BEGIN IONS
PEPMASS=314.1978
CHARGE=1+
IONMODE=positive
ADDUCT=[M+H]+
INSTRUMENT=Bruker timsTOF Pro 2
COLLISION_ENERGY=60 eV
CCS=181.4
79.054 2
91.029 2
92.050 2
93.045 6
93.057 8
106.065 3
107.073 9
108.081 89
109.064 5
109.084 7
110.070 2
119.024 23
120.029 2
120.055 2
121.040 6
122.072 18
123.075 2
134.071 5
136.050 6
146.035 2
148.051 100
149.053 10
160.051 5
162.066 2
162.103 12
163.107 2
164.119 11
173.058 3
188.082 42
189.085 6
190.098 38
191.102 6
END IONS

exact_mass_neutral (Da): 313.1903
Determine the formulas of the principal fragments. 190.098 C10H12N3O+, 188.082 C10H10N3O+, 148.051 C7H6N3O+, 119.024 C6H3N2O+, 108.081 C7H10N+
If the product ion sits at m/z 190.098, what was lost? C7H12N2
Composition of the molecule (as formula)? C17H23N5O
Functional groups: aniline nitrogen; urea; pyridine; pyrrolidine
In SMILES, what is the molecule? Cc1ccc(CNC(=O)Nc2ccc(N3CCCC3)nc2)n1C
